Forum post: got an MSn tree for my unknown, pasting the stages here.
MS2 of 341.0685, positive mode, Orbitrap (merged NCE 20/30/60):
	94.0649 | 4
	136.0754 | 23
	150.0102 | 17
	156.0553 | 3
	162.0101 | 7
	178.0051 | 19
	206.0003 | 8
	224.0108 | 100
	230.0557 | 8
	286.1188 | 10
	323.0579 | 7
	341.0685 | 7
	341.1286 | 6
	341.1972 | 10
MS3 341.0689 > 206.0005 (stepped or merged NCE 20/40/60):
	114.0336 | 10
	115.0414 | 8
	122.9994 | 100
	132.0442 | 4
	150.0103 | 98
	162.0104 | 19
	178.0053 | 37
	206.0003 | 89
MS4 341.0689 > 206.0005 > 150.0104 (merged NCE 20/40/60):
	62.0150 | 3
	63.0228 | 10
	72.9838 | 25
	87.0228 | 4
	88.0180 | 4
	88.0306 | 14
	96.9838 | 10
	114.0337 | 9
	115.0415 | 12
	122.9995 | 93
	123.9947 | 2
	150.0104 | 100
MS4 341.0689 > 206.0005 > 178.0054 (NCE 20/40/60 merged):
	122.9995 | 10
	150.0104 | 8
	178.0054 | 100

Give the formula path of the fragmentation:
C18H14ClN2O3+ -(C8H9NO)-> C10H5ClNO2+ -(C2O2)-> C8H5ClN+
C18H14ClN2O3+ -(C8H9NO)-> C10H5ClNO2+ -(CO)-> C9H5ClNO+
{"adduct": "[M+H]+", "formula": "C18H13ClN2O3", "smiles": "CC(=O)c1ccc(NC(=O)c2c[nH]c3ccc(Cl)cc3c2=O)cc1"}
